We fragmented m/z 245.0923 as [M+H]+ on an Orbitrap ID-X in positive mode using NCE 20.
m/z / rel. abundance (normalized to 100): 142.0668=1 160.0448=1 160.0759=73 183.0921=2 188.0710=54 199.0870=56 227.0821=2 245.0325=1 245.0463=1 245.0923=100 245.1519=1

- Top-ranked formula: C13H12N2O3
- Structure, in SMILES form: Cc1cc(C(=O)NCC(=O)O)nc2ccccc12
